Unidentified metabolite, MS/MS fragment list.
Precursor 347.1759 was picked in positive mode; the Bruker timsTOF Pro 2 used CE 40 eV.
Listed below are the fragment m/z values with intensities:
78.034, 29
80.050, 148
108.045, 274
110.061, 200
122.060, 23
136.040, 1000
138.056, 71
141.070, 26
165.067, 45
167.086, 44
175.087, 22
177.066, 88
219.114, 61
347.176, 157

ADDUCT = [M+H]+
PRECURSOR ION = C22H23N2O2+
FRAGMENTS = 136.040 C7H6NO2+, 110.061 C6H8NO+, 108.045 C6H6NO+
FORMULA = C22H22N2O2
RDBE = 13
GROUPS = amide, benzene ring, pyridine, piperidine
SMILES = Cn1ccc(C(=O)N2CCC(c3cccc4ccccc34)CC2)cc1=O
